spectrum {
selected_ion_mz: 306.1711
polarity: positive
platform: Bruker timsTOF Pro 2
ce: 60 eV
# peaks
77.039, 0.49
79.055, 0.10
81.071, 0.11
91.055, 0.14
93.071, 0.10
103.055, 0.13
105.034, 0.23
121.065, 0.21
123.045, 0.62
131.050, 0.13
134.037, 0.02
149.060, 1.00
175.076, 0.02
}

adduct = [M+H]+
formula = C17H23NO4
smiles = C1(CNC(=O)COC)(c2ccc3c(c2)OCCO3)CCCC1
